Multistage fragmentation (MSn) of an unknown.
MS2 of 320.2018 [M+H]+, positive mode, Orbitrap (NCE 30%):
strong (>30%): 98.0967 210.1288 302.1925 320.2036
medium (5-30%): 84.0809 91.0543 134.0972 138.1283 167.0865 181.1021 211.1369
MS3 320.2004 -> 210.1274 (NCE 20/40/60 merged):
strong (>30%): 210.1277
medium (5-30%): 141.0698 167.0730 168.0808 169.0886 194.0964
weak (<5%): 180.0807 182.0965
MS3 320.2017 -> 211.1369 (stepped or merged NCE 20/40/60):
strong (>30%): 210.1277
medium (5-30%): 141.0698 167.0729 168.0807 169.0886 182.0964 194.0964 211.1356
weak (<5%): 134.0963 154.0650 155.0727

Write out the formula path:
C22H26NO+ -(C7H10O)-> C15H16N+
C22H26NO+ -(C7H9O)-> C15H17N+
Give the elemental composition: C22H25NO
What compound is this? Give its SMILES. OC(CC#CCN1CCCCC1)(c1ccccc1)c1ccccc1
